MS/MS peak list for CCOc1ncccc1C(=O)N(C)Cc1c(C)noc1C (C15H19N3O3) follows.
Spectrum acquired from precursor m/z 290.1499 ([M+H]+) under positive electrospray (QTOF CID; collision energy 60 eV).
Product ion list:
peakList = [(66.0341,11),(68.0496,82),(78.0343,13),(80.0494,10),(94.0292,79),(108.0447,18),(122.0242,100),(135.0570,10)]
CCS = 165.8
